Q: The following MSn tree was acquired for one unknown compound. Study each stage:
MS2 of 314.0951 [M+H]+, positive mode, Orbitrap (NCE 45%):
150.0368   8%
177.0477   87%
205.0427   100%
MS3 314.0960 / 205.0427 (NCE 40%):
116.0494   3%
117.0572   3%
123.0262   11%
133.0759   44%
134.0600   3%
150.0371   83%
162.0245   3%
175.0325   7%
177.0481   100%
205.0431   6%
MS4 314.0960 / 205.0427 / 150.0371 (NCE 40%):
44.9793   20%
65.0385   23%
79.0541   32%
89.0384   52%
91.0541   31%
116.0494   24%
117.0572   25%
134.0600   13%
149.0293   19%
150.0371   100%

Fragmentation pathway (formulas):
C16H16N3O2S+, minus C6H7NO gives C10H9N2OS+, minus C2HNO gives C8H8NS+
What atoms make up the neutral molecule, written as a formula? C16H15N3O2S
Compound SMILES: Cc1cc(C)c2c(N)c(C(=O)Nc3cccc(O)c3)sc2n1
